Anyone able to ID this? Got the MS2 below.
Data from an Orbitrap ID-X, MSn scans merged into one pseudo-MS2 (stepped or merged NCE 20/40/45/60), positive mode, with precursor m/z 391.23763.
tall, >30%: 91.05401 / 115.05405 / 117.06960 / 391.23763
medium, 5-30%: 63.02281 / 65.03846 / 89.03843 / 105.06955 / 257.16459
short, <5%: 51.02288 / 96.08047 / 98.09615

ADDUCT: [M+H]+
PRECURSOR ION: C25H31N2O2+
FORMULA: C25H30N2O2
GROUPS: benzene ring
SMILES: CCC(CC)(C1=NC(Cc2ccccc2)CO1)C1=NC(Cc2ccccc2)CO1
